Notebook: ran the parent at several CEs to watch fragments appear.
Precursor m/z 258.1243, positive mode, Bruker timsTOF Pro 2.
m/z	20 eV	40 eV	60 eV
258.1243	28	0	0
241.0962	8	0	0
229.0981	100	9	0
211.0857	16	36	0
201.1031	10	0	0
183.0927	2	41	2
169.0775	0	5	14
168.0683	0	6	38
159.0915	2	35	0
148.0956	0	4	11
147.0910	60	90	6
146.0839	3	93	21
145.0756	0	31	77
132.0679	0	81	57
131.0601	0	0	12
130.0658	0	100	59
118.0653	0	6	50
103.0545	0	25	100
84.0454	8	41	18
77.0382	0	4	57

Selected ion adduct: [M+H]+. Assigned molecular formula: C14H15N3O2. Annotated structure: c12cc(NC(=O)C3CNC(=O)C3)ccc1[nH]c(C)c2.
